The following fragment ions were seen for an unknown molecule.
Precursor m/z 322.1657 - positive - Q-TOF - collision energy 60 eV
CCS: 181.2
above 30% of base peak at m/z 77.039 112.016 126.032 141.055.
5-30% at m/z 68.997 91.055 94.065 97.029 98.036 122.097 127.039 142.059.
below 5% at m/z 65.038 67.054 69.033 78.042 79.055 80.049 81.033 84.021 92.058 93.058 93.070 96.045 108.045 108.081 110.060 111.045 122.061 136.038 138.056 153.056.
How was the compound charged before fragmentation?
[M+H]+
What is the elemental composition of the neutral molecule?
C17H23NO5
Structure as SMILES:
CCOC1CC(N(C)C(=O)c2cc(=O)c(OC)co2)C12CCC2
What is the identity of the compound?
N-{3-ethoxyspiro[3.3]heptan-1-yl}-5-methoxy-N-methyl-4-oxo-4H-pyran-2-carboxamide
